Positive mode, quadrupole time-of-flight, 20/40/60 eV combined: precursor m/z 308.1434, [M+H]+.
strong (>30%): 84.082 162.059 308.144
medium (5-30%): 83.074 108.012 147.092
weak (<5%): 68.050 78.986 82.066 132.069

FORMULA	C15H21N3O2S
GROUPS	sulfonamide; benzene ring; piperidine; imidazole
SMILES	C1C(n2c(CC)nc3ccccc32)CCCN1S(C)(=O)=O
